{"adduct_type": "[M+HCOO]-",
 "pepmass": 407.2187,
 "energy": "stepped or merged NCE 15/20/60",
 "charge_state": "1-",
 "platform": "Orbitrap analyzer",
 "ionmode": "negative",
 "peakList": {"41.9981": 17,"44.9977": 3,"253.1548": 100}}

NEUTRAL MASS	362.2206
FORMULA	C20H30N2O4
GROUPS	amide; aldehyde; carbamate; benzene ring
SMILES	c1cccc(COC(=O)NC(CC(C)C)C(=O)NC(C=O)CCCC)c1
NAME	calpeptin
